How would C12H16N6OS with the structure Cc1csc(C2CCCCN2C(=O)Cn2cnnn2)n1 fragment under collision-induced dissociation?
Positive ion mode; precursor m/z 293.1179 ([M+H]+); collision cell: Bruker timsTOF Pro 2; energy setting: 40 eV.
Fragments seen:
84.0812 (66, C5H10N+), 100.0217 (51, C4H6NS+), 112.0219 (68, C5H6NS+), 113.0295 (32, C5H7NS+), 137.0300 (56, C7H7NS+), 138.0374 (100, C7H8NS+), 139.0451 (91, C7H9NS+), 166.0692 (70, C9H12NS+)
CCS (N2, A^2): 161.3
